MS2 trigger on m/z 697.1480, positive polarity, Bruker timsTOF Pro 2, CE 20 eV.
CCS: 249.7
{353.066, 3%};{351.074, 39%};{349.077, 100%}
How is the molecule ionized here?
[2M+H]+
Give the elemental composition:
C17H17ClN2O2S
